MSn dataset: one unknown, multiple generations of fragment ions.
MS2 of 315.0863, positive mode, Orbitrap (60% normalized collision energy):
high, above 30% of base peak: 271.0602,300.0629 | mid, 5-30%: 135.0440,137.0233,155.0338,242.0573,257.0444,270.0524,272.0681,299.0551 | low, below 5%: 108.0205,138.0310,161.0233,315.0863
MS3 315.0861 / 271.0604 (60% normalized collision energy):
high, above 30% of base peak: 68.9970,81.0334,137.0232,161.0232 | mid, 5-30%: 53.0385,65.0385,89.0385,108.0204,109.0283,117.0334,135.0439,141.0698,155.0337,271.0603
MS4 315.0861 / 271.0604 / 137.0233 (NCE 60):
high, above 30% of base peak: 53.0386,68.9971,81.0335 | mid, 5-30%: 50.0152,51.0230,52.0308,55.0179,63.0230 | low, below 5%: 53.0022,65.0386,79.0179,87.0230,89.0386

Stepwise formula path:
C17H15O6+, minus C2H4O gives C15H11O5+
adduct: [M+H]+
formula: C17H14O6
class: Flavonoids
name: 5,7-Dimethoxyluteolin
smiles: COc1cc(OC)c2c(=O)cc(-c3ccc(O)c(O)c3)oc2c1
